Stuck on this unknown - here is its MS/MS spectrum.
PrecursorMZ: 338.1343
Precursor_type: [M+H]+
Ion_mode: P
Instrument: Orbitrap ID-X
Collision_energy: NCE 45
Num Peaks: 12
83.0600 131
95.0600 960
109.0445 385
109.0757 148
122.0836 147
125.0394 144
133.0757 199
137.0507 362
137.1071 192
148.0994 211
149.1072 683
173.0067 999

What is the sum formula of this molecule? C16H20FN3O2S. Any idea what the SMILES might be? c1(C)cc(F)ccc1S(=O)(=O)N1CCCC(c2cnn(C)c2)C1.
